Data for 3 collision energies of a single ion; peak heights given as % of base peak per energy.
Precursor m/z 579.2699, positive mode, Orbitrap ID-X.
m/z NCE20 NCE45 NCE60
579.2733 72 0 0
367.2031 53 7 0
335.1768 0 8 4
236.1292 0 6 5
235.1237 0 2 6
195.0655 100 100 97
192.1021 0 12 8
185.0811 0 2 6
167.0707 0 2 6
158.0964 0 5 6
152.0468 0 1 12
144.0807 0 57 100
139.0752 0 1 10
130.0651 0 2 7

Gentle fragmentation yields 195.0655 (C10H11O4+) as the main ion, while stronger fragmentation makes 144.0807 (C10H10N+) the main ion.
{"adduct": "[M+H]+", "fragments": "367.2031 C22H27N2O3+, 195.0655 C10H11O4+, 192.1021 C11H14NO2+, 152.0468 C8H8O3+, 144.0807 C10H10N+", "formula": "C32H38N2O8", "class": "Alkaloids and derivatives > Yohimbine alkaloids", "smiles": "C1(C(=O)OC)C2CC3c4[nH]c5ccccc5c4CCN3CC2CC(OC(=O)c2cc(OC)c(OC)c(OC)c2)C1OC", "name": "Deserpidine"}
